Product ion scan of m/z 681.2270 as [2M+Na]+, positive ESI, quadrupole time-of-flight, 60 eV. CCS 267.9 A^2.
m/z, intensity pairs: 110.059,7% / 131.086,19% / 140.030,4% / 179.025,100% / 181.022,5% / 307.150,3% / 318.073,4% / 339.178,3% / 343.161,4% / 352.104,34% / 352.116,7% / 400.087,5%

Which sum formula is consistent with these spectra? C17H19N3O2S
Connectivity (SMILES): O=C(Nc1nc2c(s1)COCC2)NC(c1ccccc1)C1CC1
